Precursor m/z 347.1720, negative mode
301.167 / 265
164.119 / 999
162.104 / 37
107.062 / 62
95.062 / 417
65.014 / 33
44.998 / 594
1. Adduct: [M+HCOO]-
2. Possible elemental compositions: C13H26ClF3N2 (+0.4 ppm), C16H22N4O2 (-1.6 ppm), C9H19FN10O (+3.5 ppm), C9H22N10S (-3.9 ppm); 10 CHNOPSFCl formulas within 5 ppm
3. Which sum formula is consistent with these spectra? C16H22N4O2
4. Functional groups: urea; piperidine; furan; pyrazole
5. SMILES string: C(Cc1ccco1)NC(=O)N1CCCC(c2cc(C)[nH]n2)C1
6. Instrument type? Orbitrap ID-X, MSn scans merged into one pseudo-MS2
7. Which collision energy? NCE 15/20/40/60 merged
